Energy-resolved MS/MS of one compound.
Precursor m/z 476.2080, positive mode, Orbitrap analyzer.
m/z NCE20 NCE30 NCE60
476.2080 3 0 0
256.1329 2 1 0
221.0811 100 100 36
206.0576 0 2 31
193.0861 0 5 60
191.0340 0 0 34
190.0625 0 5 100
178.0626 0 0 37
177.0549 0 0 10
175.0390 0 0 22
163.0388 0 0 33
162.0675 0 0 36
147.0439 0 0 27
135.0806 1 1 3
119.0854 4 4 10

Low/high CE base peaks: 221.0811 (C12H13O4+) / 190.0625 (C11H10O3+).
Adduct	[M+H]+
Fragments	221.0811 C12H13O4+; 206.0576 C11H10O4+; 193.0861 C11H13O3+; 190.0625 C11H10O3+; 178.0626 C10H10O3+; 177.0549 C10H9O3+; 175.0390 C10H7O3+; 163.0388 C9H7O3+
Formula	C28H29NO6
Smiles	C(=Cc1ccc(NC(=O)C=Cc2cc(OC)c(OC)c(OC)c2)cc1)c1cc(OC)cc(OC)c1
Name	STAT3-IN-1
